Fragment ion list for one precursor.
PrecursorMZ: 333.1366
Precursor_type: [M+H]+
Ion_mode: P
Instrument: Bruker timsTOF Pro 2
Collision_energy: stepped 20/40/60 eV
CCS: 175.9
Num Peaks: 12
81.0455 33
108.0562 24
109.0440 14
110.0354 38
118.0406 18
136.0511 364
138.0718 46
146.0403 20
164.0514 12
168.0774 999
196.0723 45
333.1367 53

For [M+H]+ the neutral molecule weighs 333.1366 - 1.0073 = 332.1293.
Elemental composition C16H17FN4O3 (+2.6 ppm, RDBE 10), picked from 66 formulas within 10 ppm.
Annotated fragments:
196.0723 C8H10N3O3+, loss of C8H8FN
138.0718 C8H9FN+, loss of C8H9N3O3
136.0511 C6H6N3O+, loss of C10H12FNO2
110.0354 C4H4N3O+, loss of C12H14FNO2
Fragmentation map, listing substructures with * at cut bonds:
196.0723 *C(=O)C(=O)Nc1ccn(CCOC)n1
138.0718 *N1CCc2cccc(F)c21
136.0511 *CCn1ccc(NC(*)=O)n1
110.0354 *C(=O)Nc1ccn(*)n1
Annotation: COCCn1ccc(NC(=O)C(=O)N2CCc3cccc(F)c32)n1, C16H17FN4O3
